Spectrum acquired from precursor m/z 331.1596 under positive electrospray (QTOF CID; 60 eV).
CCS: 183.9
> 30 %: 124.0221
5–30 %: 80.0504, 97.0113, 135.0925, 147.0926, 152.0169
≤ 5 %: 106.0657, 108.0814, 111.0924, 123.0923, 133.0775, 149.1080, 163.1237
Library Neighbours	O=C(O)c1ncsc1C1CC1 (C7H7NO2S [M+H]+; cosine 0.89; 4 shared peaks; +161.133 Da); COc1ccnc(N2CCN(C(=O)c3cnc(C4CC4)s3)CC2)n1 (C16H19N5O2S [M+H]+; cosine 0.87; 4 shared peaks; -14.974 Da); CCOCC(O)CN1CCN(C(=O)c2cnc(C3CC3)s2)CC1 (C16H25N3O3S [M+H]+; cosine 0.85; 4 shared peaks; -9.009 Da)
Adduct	[M+H]+
Formula	C17H22N4OS
Fragments	152.0169 C7H6NOS+; 147.0926 C9H11N2+; 135.0925 C8H11N2+; 124.0221 C6H6NS+; 80.0504 C5H6N+
Rdbe	9
Groups	amide, pyrrolidine, pyrazole, thiazole
Smiles	Cc1nn(C)c(C)c1C1CCCN1C(=O)c1cnc(C2CC2)s1
